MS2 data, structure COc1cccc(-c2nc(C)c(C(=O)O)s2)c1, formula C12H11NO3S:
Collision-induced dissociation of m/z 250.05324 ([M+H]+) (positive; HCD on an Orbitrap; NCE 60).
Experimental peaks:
**strong** 163.04506; 207.03499
**medium** 44.97941; 69.98713; 70.99496; 72.00276; 92.04944; 93.03346; 115.99265; 118.06511; 134.06012; 191.03999
**weak** 65.03855; 73.01059; 87.99774; 120.04437; 121.02841; 151.02122; 206.06349; 235.02970
